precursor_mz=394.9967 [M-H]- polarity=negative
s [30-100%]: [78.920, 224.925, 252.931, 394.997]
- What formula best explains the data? C18H13BrN4S
- Note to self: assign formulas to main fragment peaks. 252.931 C8H4BrN3S-; 78.920 Br-
- Key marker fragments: 78.920 = bromide
- Contained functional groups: thioether, benzene ring, pyridine, aryl bromide
- Molecular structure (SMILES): c1cccc(-c2nnc(SCc3cccc4cccnc34)[nH]2)c1Br
- Which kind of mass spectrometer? Bruker timsTOF Pro 2
- Energy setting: 20/40/60 eV combined
- CCS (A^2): 185.8
